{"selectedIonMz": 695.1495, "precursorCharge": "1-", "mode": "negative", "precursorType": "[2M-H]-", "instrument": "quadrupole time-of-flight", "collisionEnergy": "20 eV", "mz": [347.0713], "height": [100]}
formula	C16H16N2O5S
